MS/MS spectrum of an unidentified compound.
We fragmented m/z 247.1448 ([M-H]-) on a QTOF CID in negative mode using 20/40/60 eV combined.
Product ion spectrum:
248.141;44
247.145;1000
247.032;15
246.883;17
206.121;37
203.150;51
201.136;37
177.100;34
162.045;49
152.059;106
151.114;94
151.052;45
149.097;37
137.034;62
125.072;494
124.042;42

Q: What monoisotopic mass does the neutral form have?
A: 248.1525
Q: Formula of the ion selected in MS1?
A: C14H19N2O2-
Q: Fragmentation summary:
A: 162.045 C8H6N2O2-; 152.059 C7H8N2O2-; 151.052 C7H7N2O2-; 137.034 C6H5N2O2-; 125.072 C6H9N2O-
Q: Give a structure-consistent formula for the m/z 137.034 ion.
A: C6H5N2O2-
Q: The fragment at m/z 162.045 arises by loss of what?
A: C6H13
Q: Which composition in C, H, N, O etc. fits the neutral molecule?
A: C14H20N2O2
Q: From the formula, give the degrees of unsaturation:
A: 6
Q: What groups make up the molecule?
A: amide
Q: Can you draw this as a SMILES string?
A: CCc1onc(C)c1NC(=O)C1CC12CCCC2
